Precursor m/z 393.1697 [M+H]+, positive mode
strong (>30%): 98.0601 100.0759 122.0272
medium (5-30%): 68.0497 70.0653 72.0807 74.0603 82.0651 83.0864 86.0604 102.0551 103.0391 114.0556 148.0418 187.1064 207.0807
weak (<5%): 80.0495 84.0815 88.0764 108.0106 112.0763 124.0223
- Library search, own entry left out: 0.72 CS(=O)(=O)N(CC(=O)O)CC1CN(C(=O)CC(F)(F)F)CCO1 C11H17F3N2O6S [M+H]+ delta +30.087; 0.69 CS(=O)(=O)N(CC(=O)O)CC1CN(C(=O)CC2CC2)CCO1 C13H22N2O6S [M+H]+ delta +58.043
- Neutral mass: 392.1617
- Molecular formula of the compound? C16H28N2O7S
- Key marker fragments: 100.0759 = methylene-morpholinium
- SMILES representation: CS(=O)(=O)N(CC(=O)O)CC1CN(C(=O)COC2CCCCC2)CCO1
- Which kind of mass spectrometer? Bruker timsTOF Pro 2
- Collision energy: 60 eV
- Collision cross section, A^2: 189.3
